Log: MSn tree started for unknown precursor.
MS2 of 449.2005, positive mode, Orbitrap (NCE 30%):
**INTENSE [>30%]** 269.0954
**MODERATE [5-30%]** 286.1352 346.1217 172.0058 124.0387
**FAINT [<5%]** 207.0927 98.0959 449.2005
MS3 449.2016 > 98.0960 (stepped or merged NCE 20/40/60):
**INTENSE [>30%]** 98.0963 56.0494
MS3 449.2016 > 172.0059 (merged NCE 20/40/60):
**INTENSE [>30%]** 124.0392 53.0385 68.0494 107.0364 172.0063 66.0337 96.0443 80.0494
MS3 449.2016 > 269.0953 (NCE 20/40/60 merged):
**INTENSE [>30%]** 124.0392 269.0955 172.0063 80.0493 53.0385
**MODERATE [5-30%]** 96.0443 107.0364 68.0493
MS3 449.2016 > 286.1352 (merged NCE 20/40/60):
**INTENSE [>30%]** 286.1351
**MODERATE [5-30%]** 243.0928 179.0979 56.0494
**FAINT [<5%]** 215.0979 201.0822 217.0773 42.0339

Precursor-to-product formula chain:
C22H30FN4O3S+ -(C16H18FN3O3S)-> C6H12N+
C22H30FN4O3S+ -(C16H24FN3)-> C6H6NO3S+
C22H30FN4O3S+ -(C10H13FN2)-> C12H17N2O3S+
C22H30FN4O3S+ -(C6H13NO2S)-> C16H17FN3O+
1. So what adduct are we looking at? [M+H]+
2. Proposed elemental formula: C22H29FN4O3S
3. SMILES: CC1CCN(S(=O)(=O)c2cc(C(=O)N3CCN(c4ccccc4F)CC3)n(C)c2)CC1
4. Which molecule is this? 1-(2-FLUOROPHENYL)-4-{1-METHYL-4-[(4-METHYLPIPERIDIN-1-YL)SULFONYL]-1H-PYRROLE-2-CARBONYL}PIPERAZINE
